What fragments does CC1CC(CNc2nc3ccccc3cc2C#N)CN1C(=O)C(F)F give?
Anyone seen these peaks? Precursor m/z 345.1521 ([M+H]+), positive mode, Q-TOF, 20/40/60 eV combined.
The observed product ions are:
79.0547 64 C6H7+
81.0702 132 C6H9+
98.0972 23 C6H12N+
108.0264 24 C3H4F2NO+
128.0504 48 C6H7FNO+
153.0456 188 C7H6FN2O+
155.0612 71 C7H8FN2O+
170.0720 118
176.0891 20 C8H12F2NO+
182.0721 467
250.1342 25 C16H16N3+
345.1532 999 C18H19F2N4O+
